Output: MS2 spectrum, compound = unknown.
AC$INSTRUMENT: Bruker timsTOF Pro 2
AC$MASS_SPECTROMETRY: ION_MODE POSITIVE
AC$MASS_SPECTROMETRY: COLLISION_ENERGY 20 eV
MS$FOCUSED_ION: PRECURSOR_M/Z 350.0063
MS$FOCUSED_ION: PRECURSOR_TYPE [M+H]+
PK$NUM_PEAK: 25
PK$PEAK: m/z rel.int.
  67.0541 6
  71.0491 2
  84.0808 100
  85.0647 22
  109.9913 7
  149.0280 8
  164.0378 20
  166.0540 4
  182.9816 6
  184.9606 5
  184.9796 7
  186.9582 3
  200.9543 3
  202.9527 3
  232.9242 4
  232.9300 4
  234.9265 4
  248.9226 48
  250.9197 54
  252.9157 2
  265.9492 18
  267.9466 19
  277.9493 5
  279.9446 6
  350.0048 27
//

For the [M+H]+ case the neutral comes to 350.0063 - 1.0073 = 348.9990 Da.
Elemental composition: C12H16BrNO4S, +2.0 ppm, RDBE 5.
The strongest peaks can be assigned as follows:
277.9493 C8H9BrNO3S+, loss of C4H8O
265.9492 C7H9BrNO3S+, loss of C5H8O
248.9226 C7H6BrO3S+, loss of C5H11NO
184.9606 C7H6BrO+, loss of C5H11NO3S
164.0378 C5H10NO3S+, loss of C7H7BrO
149.0280 C5H9O3S+, loss of C7H8BrNO
85.0647 C5H9O+, loss of C7H8BrNO3S
84.0808 C5H10N+, loss of C7H7BrO4S
67.0541 C5H7+, loss of C7H10BrNO4S
Which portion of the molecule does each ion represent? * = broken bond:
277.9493 *CNS(=O)(=O)c1ccc(OC)c(Br)c1
265.9492 *NS(=O)(=O)c1ccc(OC)c(Br)c1
248.9226 *S(=O)(=O)c1ccc(OC)c(Br)c1
184.9606 *c1ccc(OC)c(Br)c1
Best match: COc1ccc(S(=O)(=O)NCC2CCCO2)cc1Br [C12H16BrNO4S]
